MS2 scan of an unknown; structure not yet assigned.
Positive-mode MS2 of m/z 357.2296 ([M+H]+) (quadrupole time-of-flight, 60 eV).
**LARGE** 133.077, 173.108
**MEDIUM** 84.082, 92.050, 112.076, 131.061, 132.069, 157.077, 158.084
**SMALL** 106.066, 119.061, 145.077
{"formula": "C20H28N4O2", "smiles": "CCC(=O)N1CCCC(C(=O)NC(C)(C)c2nc3ccccc3n2C)C1"}
